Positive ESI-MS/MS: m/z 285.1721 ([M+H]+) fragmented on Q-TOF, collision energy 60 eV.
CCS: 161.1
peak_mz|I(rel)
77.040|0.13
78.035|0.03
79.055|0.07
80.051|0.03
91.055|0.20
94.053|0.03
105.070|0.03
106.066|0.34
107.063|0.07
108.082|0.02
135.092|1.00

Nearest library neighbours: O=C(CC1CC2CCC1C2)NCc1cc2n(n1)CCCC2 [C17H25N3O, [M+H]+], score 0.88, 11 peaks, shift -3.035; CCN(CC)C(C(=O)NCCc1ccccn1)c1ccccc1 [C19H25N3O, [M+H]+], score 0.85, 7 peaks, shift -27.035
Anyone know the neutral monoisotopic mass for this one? 284.1637
Possible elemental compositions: C15H25ClN2O (-2.5 ppm), C8H22ClFN8 (+2.9 ppm), C16H20N4O (+3.9 ppm), C8H24N6O3S (+6.2 ppm), C9H17FN10 (+9.3 ppm); 16 CHNOPSFCl formulas within 10 ppm
Formula: C16H20N4O
What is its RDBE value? 9
Assigned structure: c1(CCC(=O)NCc2cc3n(n2)CCCC3)ccncc1
